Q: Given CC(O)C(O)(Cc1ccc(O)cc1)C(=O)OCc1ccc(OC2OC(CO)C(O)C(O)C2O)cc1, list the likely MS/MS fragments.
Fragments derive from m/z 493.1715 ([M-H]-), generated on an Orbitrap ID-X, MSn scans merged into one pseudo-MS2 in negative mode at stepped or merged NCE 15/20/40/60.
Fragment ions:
major (30-100%): m/z 225.0761 [C11H13O5-], 107.0501 [C7H7O-]
moderate (5-30%): m/z 181.0504 [C9H9O4-], 163.0400 [C9H7O3-], 135.0451 [C8H7O2-]
minor (0-5%): m/z 44.9980 [CHO2-], 121.0294 [C7H5O2-], 134.0373 [C8H6O2-], 119.0502 [C8H7O-], 179.0711 [C10H11O3-], 133.0294 [C8H5O2-], 106.0423 [C7H6O-], 93.0344 [C6H5O-]
